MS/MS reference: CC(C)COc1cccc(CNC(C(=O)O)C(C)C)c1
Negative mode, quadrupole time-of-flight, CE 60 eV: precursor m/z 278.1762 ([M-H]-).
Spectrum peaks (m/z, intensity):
- 106.044:100 = C7H6O-
- 104.050:23 = C7H6N-
- 133.067:20 = C9H9O-
- 92.028:9 = C6H4O-
- 160.074:5
Ion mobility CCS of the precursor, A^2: 169.5
